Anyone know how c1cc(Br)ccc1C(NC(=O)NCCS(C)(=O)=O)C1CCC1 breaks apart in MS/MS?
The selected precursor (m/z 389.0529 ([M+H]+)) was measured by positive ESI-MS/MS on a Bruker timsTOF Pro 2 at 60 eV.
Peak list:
mz | 78.985 | 89.039 | 90.047 | 95.016 | 107.016 | 124.043 | 128.063 | 129.070 | 143.085 | 144.093 | 168.965
norm. int. | 5 | 9 | 21 | 4 | 8 | 16 | 3 | 20 | 7 | 5 | 100
ion | CH3O2S+ | - | - | C2H7O2S+ | C3H7O2S+ | C3H10NO2S+ | - | - | C11H11+ | C11H12+ | C7H6Br+
CCS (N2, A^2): 181.0
